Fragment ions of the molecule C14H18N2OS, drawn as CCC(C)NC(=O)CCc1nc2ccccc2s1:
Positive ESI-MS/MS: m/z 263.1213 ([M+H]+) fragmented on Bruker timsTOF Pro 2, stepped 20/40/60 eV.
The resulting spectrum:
104.050 / 24; 109.011 / 161; 148.022 / 325 C8H6NS+; 149.029 / 74 C8H7NS+; 162.038 / 364 C9H8NS+; 189.049 / 87 C10H9N2S+; 190.034 / 999 C10H8NOS+; 263.122 / 89 C14H19N2OS+
